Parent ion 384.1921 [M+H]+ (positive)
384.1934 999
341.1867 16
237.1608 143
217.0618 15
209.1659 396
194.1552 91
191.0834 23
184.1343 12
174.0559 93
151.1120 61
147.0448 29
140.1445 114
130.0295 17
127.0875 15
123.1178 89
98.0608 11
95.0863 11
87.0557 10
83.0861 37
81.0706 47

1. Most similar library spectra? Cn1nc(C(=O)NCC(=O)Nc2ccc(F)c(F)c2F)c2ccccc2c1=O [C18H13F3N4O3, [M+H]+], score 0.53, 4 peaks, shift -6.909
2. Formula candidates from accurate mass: C21H25N3O4 (+0.8 ppm), C14H22F5N7 (-2.2 ppm), C17H32F2NO2PS (-2.9 ppm), C19H24F3N3O2 (+7.2 ppm), C17H27FN5O2P (-10.0 ppm); 69 CHNOPSFCl formulas within 10 ppm
3. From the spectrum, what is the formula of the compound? C21H25N3O4
4. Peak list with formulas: 237.1608 C13H21N2O2+, 209.1659 C12H21N2O+, 140.1445 C9H18N+
5. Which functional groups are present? imide, urea, benzene ring
6. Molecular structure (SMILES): CC1CC(C)(C)CC2(C1)NC(=O)N(CCN1C(=O)c3ccccc3C1=O)C2=O
7. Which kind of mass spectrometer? Bruker timsTOF Pro 2
8. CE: 20/40/60 eV combined
9. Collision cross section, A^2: 194.9
